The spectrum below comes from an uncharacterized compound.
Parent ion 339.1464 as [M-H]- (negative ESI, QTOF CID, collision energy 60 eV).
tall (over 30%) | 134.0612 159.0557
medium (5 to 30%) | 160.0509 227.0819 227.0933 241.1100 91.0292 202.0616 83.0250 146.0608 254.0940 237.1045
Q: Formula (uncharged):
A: C18H20N4O3
Q: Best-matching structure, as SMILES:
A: Cc1nnc(C23CCC2CCN3C(=O)c2ccc(C3CC3)nc2O)o1
